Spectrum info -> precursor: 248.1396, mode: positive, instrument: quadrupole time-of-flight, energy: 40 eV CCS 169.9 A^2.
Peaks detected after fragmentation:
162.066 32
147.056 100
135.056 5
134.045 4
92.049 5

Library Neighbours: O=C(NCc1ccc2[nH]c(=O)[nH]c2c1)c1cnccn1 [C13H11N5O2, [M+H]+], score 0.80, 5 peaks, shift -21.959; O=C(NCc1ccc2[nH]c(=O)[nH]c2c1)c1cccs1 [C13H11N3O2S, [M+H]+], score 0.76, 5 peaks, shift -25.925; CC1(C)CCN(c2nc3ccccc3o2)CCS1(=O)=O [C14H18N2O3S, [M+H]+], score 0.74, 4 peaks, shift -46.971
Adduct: [M+H]+
Formula: C13H17N3O2
Fragments: 162.066 C8H8N3O+; 147.056 C8H7N2O+; 135.056 C7H7N2O+
Rdbe: 7
Smiles: CC(C)(C)C(=O)NCc1ccc2[nH]c(=O)[nH]c2c1
